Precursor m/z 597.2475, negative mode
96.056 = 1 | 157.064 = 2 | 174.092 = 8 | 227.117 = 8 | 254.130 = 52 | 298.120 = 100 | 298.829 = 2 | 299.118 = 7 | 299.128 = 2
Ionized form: [2M-H]-. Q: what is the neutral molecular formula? C16H17N3O3. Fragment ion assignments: 298.120 C16H16N3O3-, 254.130 C15H16N3O-, 174.092 C11H12NO-. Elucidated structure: O=C(O)Cn1cc(NC(=O)CC2CCc3ccccc32)cn1. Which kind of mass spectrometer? Bruker timsTOF Pro 2. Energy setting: stepped 20/40/60 eV. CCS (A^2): 239.7.
